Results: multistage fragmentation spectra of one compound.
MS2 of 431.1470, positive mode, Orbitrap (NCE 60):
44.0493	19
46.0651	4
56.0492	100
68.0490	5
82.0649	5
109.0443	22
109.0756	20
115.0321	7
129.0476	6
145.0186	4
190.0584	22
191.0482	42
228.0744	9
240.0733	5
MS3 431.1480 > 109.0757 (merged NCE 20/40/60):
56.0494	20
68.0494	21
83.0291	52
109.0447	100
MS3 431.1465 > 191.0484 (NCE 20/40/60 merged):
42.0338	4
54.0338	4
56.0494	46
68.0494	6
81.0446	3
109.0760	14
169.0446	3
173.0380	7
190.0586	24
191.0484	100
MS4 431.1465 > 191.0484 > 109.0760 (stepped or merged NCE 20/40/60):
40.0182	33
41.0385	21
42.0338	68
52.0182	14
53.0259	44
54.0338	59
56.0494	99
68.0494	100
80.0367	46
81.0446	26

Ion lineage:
C17H22F3N6O2S+ -(C11H13F3N4O2S)-> C6H9N2+
Question: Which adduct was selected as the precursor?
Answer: [M+H]+
Question: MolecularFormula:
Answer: C17H21F3N6O2S
Question: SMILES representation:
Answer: CCn1cc(S(=O)(=O)N2CC3CN(c4nccc(C(F)(F)F)n4)CC3C2)nc1C
